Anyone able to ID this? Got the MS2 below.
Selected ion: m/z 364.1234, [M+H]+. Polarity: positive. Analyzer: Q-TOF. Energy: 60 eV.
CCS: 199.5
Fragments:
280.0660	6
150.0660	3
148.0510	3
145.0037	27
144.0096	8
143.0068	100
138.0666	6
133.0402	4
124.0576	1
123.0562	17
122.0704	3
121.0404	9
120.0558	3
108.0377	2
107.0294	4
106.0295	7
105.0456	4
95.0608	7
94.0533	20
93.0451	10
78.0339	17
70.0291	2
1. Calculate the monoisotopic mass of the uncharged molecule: 363.1150
2. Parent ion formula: C18H20ClFN3O2+
3. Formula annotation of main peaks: 143.0068 C7H5ClF+, 93.0451 C5H5N2+, 78.0339 C5H4N+
4. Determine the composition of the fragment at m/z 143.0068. C7H5ClF+
5. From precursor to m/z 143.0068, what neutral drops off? C11H15N3O2
6. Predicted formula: C18H19ClFN3O2
7. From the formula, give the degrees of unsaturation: 10
8. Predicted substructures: amide; benzene ring; pyridine; aryl fluoride; aryl chloride
9. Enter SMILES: N(C(=O)C(C)(C)C)c1ccc(C(=O)NCc2ccc(F)c(Cl)c2)cn1
